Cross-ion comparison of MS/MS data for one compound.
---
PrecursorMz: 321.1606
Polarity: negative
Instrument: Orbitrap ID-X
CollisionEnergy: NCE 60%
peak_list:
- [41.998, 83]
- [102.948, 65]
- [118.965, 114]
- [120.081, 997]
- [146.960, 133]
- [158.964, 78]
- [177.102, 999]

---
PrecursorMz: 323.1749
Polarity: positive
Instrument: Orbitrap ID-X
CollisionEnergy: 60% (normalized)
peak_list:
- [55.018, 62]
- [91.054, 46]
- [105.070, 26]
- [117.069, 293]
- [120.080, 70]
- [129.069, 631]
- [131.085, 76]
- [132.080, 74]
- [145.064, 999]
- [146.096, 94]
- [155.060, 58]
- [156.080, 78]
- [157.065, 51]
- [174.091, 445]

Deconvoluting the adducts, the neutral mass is 322.1679 from 321.1606 as [M-H]-, 322.1676 from 323.1749 as [M+H]+.
{"formula": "C20H22N2O2", "fragments": "from the [M-H]- precursor, 41.998 CNO-", "smiles": "Cc1ccc(NC(=O)CN2CC(c3ccccc3)CC2=O)cc1C", "name": "N-(3,4-dimethylphenyl)-2-(2-oxo-4-phenyl-1-pyrrolidinyl)acetamide"}
